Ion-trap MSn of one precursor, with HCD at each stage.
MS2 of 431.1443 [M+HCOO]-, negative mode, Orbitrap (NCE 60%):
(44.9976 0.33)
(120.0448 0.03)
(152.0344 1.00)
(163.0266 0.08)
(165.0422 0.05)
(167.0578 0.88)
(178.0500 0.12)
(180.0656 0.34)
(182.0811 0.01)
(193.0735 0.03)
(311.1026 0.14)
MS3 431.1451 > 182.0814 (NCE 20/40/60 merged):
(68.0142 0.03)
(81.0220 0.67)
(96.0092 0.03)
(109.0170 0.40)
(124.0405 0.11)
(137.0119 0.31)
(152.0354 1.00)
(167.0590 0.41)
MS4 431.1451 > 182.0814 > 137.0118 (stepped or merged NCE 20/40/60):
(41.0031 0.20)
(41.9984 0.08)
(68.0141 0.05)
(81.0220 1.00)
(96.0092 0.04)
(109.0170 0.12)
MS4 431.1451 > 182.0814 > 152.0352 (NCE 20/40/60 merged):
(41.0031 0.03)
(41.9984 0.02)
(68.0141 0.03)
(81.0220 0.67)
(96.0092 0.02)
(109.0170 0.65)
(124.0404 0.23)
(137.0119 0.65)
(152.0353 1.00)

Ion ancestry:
C21H23N2O8- -(C12H11NO5)-> C9H12NO3- -(C3H9)-> C6H3NO3-
C21H23N2O8- -(C12H11NO5)-> C9H12NO3- -(C2H6)-> C7H6NO3-
{"formula": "C20H22N2O6", "smiles": "COc1cc(N2CC(CNC(=O)c3ccccc3)OC2=O)cc(OC)c1OC"}
